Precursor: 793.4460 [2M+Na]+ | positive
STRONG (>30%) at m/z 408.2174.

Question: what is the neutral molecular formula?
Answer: C21H28FN5O
Question: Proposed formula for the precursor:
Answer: C42H56F2N10NaO2+
Question: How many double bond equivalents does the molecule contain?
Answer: 10
Question: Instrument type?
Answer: Bruker timsTOF Pro 2
Question: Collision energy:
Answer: 60 eV
Question: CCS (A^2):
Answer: 282.9
